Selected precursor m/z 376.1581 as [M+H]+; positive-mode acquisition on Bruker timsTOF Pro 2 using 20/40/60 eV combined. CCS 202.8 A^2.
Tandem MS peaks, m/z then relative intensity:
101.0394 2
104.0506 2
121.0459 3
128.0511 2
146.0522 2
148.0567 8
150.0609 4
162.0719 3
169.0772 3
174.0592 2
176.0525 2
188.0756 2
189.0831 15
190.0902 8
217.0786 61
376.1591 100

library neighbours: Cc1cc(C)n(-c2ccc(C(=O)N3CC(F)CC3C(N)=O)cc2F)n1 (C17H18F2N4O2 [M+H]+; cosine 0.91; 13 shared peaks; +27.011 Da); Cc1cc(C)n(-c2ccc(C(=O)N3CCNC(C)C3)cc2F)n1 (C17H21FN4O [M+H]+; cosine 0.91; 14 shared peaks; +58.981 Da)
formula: C21H18FN5O
precursor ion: C21H19FN5O+
smiles: Cc1cc(C)n(-c2ccc(C(=O)Nc3cnn(-c4ccccc4)c3)cc2F)n1
name: 4-(3,5-dimethyl-1H-pyrazol-1-yl)-3-fluoro-N-(1-phenyl-1H-pyrazol-4-yl)benzamide
